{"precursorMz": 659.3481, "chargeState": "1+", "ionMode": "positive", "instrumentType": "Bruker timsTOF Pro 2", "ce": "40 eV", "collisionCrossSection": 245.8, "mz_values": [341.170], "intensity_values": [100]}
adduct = [2M+Na]+
formula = C15H22N6O2
fragments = 341.170 C15H22N6NaO2+
